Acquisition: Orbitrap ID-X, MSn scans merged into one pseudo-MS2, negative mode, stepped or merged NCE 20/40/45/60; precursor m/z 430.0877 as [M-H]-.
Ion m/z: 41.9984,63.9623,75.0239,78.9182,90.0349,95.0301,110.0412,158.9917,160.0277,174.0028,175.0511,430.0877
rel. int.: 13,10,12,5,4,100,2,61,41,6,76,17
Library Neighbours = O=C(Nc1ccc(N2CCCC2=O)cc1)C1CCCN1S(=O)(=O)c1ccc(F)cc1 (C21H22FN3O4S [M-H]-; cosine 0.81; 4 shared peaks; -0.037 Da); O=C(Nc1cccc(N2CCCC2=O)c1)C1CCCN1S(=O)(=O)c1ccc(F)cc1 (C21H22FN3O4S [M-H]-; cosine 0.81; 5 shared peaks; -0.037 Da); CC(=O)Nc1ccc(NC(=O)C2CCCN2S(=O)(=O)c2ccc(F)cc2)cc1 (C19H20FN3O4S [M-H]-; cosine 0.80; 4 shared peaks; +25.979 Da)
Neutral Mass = 431.0951
Formula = C20H18FN3O5S
Precursor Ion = C20H17FN3O5S-
Fragments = 175.0511 C9H7N2O2-; 174.0028 C6H5FNO2S-; 158.9917 C6H4FO2S-; 95.0301 C6H4F-; 90.0349 C6H4N-; 75.0239 C6H3-; 63.9623 O2S-; 41.9984 CNO-
Smiles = CN1C(=O)c2cccc(NC(=O)C3CCCN3S(=O)(=O)c3ccc(F)cc3)c2C1=O
